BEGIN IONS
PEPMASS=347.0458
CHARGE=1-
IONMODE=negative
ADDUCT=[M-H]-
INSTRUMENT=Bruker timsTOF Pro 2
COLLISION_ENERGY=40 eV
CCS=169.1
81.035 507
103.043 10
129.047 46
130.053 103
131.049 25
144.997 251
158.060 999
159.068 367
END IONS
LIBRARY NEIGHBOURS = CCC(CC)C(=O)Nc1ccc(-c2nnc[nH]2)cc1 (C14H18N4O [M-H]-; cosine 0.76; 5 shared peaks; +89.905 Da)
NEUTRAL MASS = 348.0528
FORMULA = C14H12N4O5S
FRAGMENTS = 159.068 C8H7N4-; 144.997 C5H5O3S-; 129.047 C8H5N2-; 81.035 C5H5O-
RDBE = 11
SMILES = o1c(C(=O)O)cc(S(=O)(=O)Nc2ccc(-c3nnc[nH]3)cc2)c1C
NAME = 5-methyl-4-{[4-(4H-1,2,4-triazol-3-yl)phenyl]sulfamoyl}furan-2-carboxylic acid
